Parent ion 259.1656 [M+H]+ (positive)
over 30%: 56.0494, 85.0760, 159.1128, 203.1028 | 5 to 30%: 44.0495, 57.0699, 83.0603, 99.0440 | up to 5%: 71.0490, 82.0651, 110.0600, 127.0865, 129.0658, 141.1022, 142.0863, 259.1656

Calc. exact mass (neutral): 258.1580. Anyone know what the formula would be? C12H22N2O4. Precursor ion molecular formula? C12H23N2O4+. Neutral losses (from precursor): C4H8 (butene) to 203.1028; C5H8O2 (a Boc group, as isobutene + CO2) to 159.1128. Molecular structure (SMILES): N1CCN(C(=O)OC(C)(C)C)C(CC(=O)OC)C1. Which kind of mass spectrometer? Orbitrap ID-X, MSn scans merged into one pseudo-MS2. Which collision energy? stepped or merged NCE 15/20/40/60.
